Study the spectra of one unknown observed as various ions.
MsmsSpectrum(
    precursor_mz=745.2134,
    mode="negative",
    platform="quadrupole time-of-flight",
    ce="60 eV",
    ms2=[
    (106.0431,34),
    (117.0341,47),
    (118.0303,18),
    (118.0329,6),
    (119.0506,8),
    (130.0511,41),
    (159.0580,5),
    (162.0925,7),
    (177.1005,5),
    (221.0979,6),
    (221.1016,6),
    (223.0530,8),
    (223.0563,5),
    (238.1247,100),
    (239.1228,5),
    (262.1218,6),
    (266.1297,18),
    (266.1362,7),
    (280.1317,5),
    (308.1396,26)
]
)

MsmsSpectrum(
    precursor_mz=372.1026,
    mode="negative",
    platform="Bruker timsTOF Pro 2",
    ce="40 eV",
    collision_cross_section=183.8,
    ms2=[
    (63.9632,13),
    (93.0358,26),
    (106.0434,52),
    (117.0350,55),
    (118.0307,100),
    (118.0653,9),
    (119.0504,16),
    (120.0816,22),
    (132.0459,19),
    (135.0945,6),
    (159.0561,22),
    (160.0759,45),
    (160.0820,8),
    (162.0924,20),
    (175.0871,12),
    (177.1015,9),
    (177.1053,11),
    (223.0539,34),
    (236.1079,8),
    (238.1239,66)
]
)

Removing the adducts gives 373.1103 from 745.2134 as [2M-H]-; 373.1099 from 372.1026 as [M-H]-.
1. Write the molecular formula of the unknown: C18H19N3O4S
2. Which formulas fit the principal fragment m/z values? from the [M-H]- precursor, 223.0539 C10H11N2O2S-; 160.0759 C10H10NO-; 159.0561 C9H7N2O-; 118.0307 C7H4NO-; 117.0350 C8H5O-
3. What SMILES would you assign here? N(C(C)c1cccc(NC(C)=O)c1)S(=O)(=O)Cc1noc2ccccc12
4. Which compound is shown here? N-(3-{1-[(1,2-benzoxazol-3-yl)methanesulfonamido]ethyl}phenyl)acetamide
